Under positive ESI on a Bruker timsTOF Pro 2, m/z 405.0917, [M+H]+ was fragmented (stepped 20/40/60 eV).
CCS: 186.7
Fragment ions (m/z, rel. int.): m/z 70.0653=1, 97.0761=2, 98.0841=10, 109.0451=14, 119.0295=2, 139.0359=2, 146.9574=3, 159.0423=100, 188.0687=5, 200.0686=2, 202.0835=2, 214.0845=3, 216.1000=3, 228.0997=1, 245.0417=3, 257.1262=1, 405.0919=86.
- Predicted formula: C17H19F3N2O2S2
- Structure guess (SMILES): N1(S(=O)(=O)c2cccs2)CCCN(Cc2ccc(C(F)(F)F)cc2)CC1
- What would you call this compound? 1-(thiophene-2-sulfonyl)-4-{[4-(trifluoromethyl)phenyl]methyl}-1,4-diazepane
